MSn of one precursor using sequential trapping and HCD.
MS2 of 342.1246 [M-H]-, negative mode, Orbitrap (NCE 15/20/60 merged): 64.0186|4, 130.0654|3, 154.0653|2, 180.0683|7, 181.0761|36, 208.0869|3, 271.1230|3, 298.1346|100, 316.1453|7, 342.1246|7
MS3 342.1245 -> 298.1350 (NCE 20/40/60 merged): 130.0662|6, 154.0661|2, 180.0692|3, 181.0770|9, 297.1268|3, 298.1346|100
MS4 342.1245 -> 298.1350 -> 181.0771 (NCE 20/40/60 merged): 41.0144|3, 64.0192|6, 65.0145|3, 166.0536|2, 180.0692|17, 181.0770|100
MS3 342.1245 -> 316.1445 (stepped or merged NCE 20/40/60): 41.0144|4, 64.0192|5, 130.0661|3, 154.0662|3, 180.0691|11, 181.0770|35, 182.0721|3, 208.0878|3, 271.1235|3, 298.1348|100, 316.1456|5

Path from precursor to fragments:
C21H16N3O2- -(CO2)-> C20H16N3-
Formula	C21H17N3O2
Smiles	c12c(C(=O)O)cc(-c3ccc(C)cc3)nc1n[nH]c2-c1ccc(C)cc1
